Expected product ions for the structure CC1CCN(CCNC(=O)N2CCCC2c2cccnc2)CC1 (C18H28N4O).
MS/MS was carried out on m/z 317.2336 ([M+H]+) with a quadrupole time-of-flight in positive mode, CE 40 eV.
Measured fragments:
moz = { 87.0554, 99.0559, 115.0549, 117.0576, 118.0649, 126.1282, 130.0657, 132.0815, 149.1079, 169.1340, 175.0868, 218.1292 };
relInt = { 7, 12, 5, 11, 3, 13, 25, 96, 5, 67, 19, 100 };
ion = ["C3H7N2O+", "C4H7N2O+", "C9H7+", "C8H7N+", "C8H8N+", "C8H16N+", "C9H8N+", "C9H10N+", "C9H13N2+", "C9H17N2O+", "C10H11N2O+", "C12H16N3O+"]
